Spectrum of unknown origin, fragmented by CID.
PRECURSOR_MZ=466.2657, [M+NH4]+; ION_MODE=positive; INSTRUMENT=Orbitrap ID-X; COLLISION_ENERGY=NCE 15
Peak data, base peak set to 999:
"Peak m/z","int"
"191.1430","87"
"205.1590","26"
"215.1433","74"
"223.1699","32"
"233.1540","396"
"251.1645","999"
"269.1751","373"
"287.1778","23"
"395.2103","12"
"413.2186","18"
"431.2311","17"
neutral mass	448.2308
formula	C21H36O10
np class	Terpenoids / Sesquiterpenoids / Guaiane sesquiterpenoids
smiles	CC(C)(OC1OC(CO)C(O)C(O)C1O)C1CCC(O)(CO)C2CC(=O)C(C)(O)C2C1
name	Atractyloside A
